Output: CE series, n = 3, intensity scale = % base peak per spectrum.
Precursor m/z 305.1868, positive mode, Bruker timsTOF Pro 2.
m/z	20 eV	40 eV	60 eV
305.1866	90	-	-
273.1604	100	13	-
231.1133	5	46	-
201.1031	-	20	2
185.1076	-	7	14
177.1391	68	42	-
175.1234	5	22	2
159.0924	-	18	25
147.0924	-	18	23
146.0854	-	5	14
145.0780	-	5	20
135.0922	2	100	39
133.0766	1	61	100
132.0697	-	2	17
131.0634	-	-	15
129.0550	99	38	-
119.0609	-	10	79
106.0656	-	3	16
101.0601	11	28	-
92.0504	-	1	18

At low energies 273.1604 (C16H21N2O2+) dominates the spectrum; 133.0766 (C8H9N2+) does so at high energies.
1. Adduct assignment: [M+H]+
2. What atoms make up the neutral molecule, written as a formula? C17H24N2O3
3. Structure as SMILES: CC1CCN(C)c2ccccc2N1C(=O)C(C)CC(=O)OC
